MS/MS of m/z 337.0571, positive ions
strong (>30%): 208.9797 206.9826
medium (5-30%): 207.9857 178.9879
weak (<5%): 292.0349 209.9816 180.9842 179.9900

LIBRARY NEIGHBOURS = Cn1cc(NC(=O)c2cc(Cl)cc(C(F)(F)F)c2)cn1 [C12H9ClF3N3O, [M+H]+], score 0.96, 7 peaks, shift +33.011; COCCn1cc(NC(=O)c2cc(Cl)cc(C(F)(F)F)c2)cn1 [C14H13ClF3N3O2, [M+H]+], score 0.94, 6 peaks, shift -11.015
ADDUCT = [M+H]+
NEUTRAL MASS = 336.0489
FORMULA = C13H12ClF3N2O3
FRAGMENTS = 206.9826 C8H3ClF3O+; 178.9879 C7H3ClF3+
SMILES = NC(=O)C1CN(C(=O)c2cc(Cl)cc(C(F)(F)F)c2)CCO1
NAME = 4-[3-chloro-5-(trifluoromethyl)benzoyl]morpholine-2-carboxamide
INSTRUMENT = Bruker timsTOF Pro 2
COLLISION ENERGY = 40 eV
CCS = 171.4
